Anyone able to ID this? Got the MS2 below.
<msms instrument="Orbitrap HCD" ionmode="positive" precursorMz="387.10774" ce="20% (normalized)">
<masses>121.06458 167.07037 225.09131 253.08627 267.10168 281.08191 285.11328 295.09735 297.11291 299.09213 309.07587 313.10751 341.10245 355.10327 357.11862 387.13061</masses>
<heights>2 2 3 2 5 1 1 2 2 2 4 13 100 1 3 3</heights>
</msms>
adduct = [M+H]+
formula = C20H18O8
name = Terphenolide
smiles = COc1cc(-c2ccc(O)cc2)c(OC)c(O)c1C1=CC(=O)OC1CC(=O)O
